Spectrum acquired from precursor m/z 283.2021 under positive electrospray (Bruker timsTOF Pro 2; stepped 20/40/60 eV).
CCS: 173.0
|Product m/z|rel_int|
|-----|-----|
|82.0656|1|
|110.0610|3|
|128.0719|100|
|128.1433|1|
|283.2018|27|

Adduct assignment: [M+H]+. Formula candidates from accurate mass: C15H26N2O3 (+1.7 ppm), C13H23FN6 (-7.1 ppm), C15H26F4 (-7.9 ppm); 10 CHNOPSFCl formulas within 10 ppm. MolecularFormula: C15H26N2O3. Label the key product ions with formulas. 128.0719 C6H10NO2+; 110.0610 C6H8NO+. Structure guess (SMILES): CCN(C(=O)CN1CCC(C(=O)O)C1)C1CCCCC1. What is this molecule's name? 1-{[cyclohexyl(ethyl)carbamoyl]methyl}pyrrolidine-3-carboxylic acid.
